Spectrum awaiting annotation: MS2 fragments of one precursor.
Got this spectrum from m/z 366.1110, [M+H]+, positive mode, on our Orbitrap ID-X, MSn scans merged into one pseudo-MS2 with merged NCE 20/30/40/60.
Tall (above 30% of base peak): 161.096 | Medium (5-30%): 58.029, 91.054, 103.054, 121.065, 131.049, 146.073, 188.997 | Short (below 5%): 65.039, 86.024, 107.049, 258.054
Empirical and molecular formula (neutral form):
C16H19N3O5S
Structure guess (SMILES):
COc1cccc(C2CCCN2S(=O)(=O)c2cnn(CC(=O)O)c2)c1
